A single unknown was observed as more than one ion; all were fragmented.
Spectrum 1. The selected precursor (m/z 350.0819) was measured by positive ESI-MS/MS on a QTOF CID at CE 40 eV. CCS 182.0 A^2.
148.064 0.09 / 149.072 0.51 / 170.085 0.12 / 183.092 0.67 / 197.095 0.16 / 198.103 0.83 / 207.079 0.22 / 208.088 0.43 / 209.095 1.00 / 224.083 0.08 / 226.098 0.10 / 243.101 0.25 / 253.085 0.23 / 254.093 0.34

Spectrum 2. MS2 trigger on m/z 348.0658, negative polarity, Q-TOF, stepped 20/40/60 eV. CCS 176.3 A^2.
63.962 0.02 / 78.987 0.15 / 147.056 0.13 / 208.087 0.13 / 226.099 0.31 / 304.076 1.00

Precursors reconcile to 349.0746 from 350.0819 as [M+H]+; 349.0731 from 348.0658 as [M-H]-.
Formula: C15H15N3O5S
Fragments: from the [M-H]- precursor, 304.076 C14H14N3O3S-; 226.099 C13H12N3O-; 208.087 C13H10N3-; 147.056 C8H7N2O-; 78.987 CH3O2S-
Smiles: CS(=O)(=O)Nc1ccc(C)cc1NC(=O)c1cccc(C(=O)O)n1
